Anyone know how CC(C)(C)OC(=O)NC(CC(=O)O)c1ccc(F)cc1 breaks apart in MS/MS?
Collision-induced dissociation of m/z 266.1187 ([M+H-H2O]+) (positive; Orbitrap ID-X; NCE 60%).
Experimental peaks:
mass:105.0695; height:100; ion:C8H9+ / mass:79.0539; height:38; ion:C6H7+ / mass:103.0539; height:19; ion:C8H7+ / mass:95.0488; height:11
